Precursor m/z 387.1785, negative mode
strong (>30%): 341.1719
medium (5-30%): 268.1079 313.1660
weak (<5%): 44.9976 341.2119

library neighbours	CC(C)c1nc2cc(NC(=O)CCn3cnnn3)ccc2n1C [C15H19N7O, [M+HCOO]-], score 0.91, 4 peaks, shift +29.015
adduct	[M+HCOO]-
formula	C17H22N6O2
fragments	341.1719 C17H21N6O2-
neutral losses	CH2O2 (formic acid from the adduct) to 341.1719
groups	amide, benzene ring
smiles	CN(C)C(=O)c1nnn(-c2ccc(NC(=O)CC3CCCC3)cc2)n1
instrument	Orbitrap ID-X
collision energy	NCE 20%
